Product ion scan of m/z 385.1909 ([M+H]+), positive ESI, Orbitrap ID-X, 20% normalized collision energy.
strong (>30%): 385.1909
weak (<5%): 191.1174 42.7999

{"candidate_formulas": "C17H34ClFN2S2 (+0.1 ppm), C25H24N2O2 (-0.4 ppm), C20H25ClN6 (+1.8 ppm), C14H27ClF2N6O2 (-4.1 ppm); 40 CHNOPSFCl formulas within 5 ppm", "formula": "C25H24N2O2", "precursor_ion": "C25H25N2O2+", "smiles": "CC(=O)N1CCCc2cc(NC(=O)Cc3ccc(-c4ccccc4)cc3)ccc21"}
